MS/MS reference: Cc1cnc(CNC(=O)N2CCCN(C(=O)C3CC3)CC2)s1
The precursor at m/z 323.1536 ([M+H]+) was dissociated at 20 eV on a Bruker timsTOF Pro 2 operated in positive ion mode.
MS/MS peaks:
101.1082 3 C5H13N2+
112.0222 7 C5H6NS+
126.0923 4 C7H12NO+
155.0283 36 C6H7N2OS+
169.1343 100 C9H17N2O+
323.1540 23 C15H23N4O2S+
Collision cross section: 168.3
